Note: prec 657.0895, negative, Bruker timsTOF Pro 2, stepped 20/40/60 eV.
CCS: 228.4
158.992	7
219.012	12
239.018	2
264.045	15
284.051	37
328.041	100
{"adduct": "[2M-H]-", "neutral_mass": "329.0482", "formula": "C12H12FN3O5S", "fragments": "284.051 C11H11FN3O3S-, 158.992 C6H4FO2S-", "smiles": "O=C(O)c1ccc(S(=O)(=O)Nc2cnn(CCO)c2)c(F)c1"}
